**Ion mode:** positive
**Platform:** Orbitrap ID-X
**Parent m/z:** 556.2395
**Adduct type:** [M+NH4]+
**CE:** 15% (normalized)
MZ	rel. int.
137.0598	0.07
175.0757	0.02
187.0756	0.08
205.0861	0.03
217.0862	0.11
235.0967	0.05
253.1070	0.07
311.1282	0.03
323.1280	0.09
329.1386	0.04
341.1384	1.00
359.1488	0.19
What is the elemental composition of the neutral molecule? C26H34O12. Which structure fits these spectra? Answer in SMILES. COc1cc2c(cc1O)C(c1ccc(OC3OC(CO)C(O)C(O)C3O)c(OC)c1)C(CO)C(O)(CO)C2. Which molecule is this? (+)-Cycloolivil glucoside. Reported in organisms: Stereospermum cylindricum.
